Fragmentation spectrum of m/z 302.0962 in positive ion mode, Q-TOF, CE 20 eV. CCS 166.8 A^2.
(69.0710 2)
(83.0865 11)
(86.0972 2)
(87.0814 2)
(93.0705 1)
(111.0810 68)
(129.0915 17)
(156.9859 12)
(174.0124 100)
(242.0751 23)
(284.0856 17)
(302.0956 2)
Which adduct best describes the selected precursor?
[M+H]+
exact_mass_neutral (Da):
301.0881
Composition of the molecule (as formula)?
C14H17ClFNO3
Assign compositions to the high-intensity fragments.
242.0751 C12H14ClFNO+; 174.0124 C7H6ClFNO+; 111.0810 C7H11O+
Ring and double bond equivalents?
6
Propose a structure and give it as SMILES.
CC(C)C(C)(CC(=O)O)NC(=O)c1ccc(Cl)c(F)c1
